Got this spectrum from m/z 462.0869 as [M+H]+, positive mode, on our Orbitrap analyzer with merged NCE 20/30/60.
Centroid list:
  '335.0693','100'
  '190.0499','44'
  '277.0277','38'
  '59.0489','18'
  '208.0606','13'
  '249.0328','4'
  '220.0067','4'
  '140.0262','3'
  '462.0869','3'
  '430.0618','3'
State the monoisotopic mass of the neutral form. 461.0812
Ion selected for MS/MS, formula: C21H21ClN3O5S+
MS2 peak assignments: 335.0693 C15H15N2O5S+; 277.0277 C12H9N2O4S+; 59.0489 C3H7O+
Propose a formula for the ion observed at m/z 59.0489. C3H7O+
Going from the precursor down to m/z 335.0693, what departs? C6H6ClN
Which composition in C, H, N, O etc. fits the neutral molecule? C21H20ClN3O5S
How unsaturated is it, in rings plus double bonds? 13
Which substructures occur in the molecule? ester, amide, methoxy, thioether, benzene ring, pyrimidine, aryl chloride
Identify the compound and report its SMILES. COCCn1c(SCC(=O)Nc2ccccc2Cl)nc2cc(C(=O)OC)ccc2c1=O
